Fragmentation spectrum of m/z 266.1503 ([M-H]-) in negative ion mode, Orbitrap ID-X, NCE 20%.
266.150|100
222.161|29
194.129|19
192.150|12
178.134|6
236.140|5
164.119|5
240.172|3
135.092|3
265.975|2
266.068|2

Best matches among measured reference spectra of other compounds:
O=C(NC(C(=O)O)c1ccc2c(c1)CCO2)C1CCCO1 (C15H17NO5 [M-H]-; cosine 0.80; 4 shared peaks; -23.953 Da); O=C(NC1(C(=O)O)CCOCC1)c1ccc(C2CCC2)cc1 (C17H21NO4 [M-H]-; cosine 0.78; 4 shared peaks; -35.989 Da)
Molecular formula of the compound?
C13H21N3O3
Neutral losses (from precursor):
CO2 (carbon dioxide) to 222.161
Structure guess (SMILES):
CCN(CCO)c1cc(C(C)(C)C)nc(C(=O)O)n1
